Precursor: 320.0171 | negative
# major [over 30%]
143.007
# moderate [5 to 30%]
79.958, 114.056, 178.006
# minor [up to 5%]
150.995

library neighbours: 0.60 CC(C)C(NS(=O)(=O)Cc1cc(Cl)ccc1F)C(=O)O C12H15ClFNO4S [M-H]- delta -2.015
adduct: [M-H]-
formula: C12H13ClFNO4S
fragments: 143.007 C7H5ClF-, 114.056 C5H8NO2-, 79.958 O3S-
groups: carboxylic acid, sulfonamide, benzene ring, aryl fluoride, aryl chloride
smiles: C=CCN(CC(=O)O)S(=O)(=O)Cc1cc(Cl)ccc1F
instrument: Bruker timsTOF Pro 2
collision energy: 40 eV
ccs: 165.6
